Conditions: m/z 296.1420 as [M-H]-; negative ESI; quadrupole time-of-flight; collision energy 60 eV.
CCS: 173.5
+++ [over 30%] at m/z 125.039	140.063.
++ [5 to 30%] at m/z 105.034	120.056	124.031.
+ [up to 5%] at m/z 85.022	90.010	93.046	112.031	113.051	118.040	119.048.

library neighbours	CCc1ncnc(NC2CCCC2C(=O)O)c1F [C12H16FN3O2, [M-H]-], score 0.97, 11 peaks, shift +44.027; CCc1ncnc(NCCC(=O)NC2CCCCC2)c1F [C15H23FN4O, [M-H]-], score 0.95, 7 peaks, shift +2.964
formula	C14H20FN3O3
smiles	CCc1ncnc(NCC(C(=O)O)C2CCOCC2)c1F
name	3-[(6-ethyl-5-fluoropyrimidin-4-yl)amino]-2-(oxan-4-yl)propanoic acid
